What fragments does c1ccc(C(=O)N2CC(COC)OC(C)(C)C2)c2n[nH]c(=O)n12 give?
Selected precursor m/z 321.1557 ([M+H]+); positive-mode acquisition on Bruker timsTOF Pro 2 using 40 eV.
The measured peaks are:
78.035 13 C5H4N+
84.082 5 C5H10N+
106.030 6
134.035 10 C6H4N3O+
162.031 100 C7H4N3O2+
180.042 12
188.083 6
191.058 3 C8H7N4O2+
215.091 2 C11H11N4O+
216.078 8 C11H10N3O2+
217.074 3 C10H9N4O2+
303.145 2 C15H19N4O3+
Collision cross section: 175.3
